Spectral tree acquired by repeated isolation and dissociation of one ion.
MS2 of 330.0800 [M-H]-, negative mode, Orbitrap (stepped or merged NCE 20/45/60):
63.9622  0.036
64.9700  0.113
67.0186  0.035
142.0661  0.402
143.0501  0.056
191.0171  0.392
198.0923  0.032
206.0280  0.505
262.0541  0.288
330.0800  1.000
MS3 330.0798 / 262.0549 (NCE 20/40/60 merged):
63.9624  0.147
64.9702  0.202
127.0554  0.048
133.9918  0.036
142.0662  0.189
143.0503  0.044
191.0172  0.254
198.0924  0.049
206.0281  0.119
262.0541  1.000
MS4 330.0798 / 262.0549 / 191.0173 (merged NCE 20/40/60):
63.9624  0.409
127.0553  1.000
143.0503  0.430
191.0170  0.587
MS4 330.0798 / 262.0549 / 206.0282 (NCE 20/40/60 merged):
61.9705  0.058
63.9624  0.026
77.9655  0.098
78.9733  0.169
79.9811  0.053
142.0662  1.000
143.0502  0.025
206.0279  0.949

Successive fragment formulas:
C17H16NO4S-, minus C4H4O gives C13H12NO3S-, minus C3H5NO gives C10H7O2S-
C17H16NO4S-, minus C4H4O gives C13H12NO3S-, minus C3H4O gives C10H8NO2S-
1. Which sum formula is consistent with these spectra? C17H17NO4S
2. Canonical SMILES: c1ccc2c(S(=O)(=O)NCC(C)(O)c3ccco3)cccc2c1
